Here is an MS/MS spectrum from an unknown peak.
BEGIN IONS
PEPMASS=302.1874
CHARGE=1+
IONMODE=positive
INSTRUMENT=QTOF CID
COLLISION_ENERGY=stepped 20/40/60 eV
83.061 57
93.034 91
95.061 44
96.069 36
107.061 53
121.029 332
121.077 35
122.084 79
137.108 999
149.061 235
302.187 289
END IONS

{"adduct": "[M+H]+", "neutral_mass": "301.1790", "precursor_ion": "C17H24N3O2+", "fragments": "149.061 C9H9O2+; 137.108 C8H13N2+; 122.084 C7H10N2+; 121.029 C7H5O2+; 96.069 C5H8N2+; 95.061 C5H7N2+; 93.034 C6H5O+; 83.061 C4H7N2+", "formula": "C17H23N3O2", "rdbe": "8", "groups": "amide, benzene ring, imidazole", "smiles": "c1(OCC)ccc(C(=O)NC(c2nccn2C)C(C)C)cc1", "name": "4-ethoxy-N-[2-methyl-1-(1-methyl-1H-imidazol-2-yl)propyl]benzamide"}
